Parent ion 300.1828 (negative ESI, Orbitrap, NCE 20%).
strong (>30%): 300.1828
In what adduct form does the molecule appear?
[M-H]-
Candidate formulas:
C16H23N5O (-0.6 ppm), C8H25ClFN9 (-1.6 ppm), C15H27NO5 (+3.8 ppm), C13H24FN5O2 (-4.4 ppm); 6 CHNOPSFCl formulas within 5 ppm
Deduce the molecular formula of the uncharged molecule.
C16H23N5O
Sum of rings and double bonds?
8
